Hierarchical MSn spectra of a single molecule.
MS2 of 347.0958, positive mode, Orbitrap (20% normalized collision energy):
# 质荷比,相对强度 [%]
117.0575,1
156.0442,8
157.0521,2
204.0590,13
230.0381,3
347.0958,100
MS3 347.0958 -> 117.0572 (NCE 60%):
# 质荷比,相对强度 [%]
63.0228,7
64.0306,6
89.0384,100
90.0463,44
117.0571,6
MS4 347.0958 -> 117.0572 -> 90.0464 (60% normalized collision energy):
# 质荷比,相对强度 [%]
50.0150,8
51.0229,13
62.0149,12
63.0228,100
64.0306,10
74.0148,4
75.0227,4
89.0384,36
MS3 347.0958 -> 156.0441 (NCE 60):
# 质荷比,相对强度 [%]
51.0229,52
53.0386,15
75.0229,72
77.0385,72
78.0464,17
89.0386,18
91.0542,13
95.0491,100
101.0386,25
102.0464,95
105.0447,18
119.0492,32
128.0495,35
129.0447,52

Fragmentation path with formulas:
C19H15N4OS+ -(C11H8N3OS)-> C8H7N+ -(CHN)-> C7H6+
C19H15N4OS+ -(C9H9N3S)-> C10H6NO+
Adduct	[M+H]+
Formula	C19H14N4OS
Smiles	c1ccc(Cc2nnc3n2N=C(c2cc4ccccc4o2)CS3)cc1
